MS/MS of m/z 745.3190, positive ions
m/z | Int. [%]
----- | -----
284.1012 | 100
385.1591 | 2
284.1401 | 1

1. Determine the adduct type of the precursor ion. [2M+Na]+
2. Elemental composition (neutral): C18H23N3O5
3. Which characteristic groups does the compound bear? amide; carbamate; benzene ring; pyrrolidine
4. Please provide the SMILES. Cn1c(=O)oc2cc(NC(=O)C3CCN(C(=O)OC(C)(C)C)C3)ccc21
5. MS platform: Bruker timsTOF Pro 2
6. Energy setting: 60 eV
7. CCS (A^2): 254.4
